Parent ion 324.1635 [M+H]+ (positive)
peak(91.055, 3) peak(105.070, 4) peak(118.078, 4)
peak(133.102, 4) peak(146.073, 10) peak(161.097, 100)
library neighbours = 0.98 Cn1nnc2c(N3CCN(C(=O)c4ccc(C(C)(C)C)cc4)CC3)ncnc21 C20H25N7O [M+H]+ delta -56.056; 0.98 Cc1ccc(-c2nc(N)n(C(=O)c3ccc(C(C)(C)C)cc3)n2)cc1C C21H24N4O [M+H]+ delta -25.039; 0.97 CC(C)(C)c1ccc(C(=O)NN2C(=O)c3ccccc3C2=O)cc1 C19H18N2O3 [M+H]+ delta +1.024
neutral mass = 323.1555
candidate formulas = C17H25NO3S (+2.2 ppm), C11H26N5O2PS (+5.4 ppm), C13H25NO8 (-5.5 ppm); 27 CHNOPSFCl formulas within 10 ppm
formula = C17H25NO3S
fragments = 161.097 C11H13O+; 146.073 C10H10O+; 133.102 C10H13+; 118.078 C9H10+
groups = amide, sulfone, benzene ring
smiles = CC(C)(C)c1ccc(C(=O)NCC2(CS(C)(=O)=O)CC2)cc1
instrument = Bruker timsTOF Pro 2
collision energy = 40 eV
ccs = 182.0
